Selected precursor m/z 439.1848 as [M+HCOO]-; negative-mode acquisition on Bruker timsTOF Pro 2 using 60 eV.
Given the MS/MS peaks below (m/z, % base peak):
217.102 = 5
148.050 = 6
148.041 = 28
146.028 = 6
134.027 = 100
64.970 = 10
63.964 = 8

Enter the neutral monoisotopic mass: 394.1850. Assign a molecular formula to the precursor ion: C17H29F2N4O5S-. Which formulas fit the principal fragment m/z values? 146.028 C5H8NO2S-, 134.027 C4H8NO2S-, 64.970 HO2S-, 63.964 O2S-. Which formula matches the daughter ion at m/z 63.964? O2S-. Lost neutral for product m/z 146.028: C12H21F2N3O3. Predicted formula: C16H28F2N4O3S. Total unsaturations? 4. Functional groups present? tertiary amine; sulfonamide; urea; piperidine; pyrrolidine. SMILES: O=C(NC1CCN(CC(F)F)C1)N1CCC(S(=O)(=O)N2CCCC2)CC1. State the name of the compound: N-[1-(2,2-difluoroethyl)pyrrolidin-3-yl]-4-(pyrrolidine-1-sulfonyl)piperidine-1-carboxamide.
